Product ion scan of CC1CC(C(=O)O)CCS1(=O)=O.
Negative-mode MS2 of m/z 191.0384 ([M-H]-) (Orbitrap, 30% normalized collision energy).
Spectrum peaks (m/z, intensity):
[{127.0760, 1.00} = C7H11O2- / {78.9854, 0.70} = CH3O2S- / {93.0011, 0.61} = C2H5O2S- / {63.9619, 0.51} = O2S- / {191.0379, 0.37} = C7H11O4S- / {64.9697, 0.04} = HO2S-]
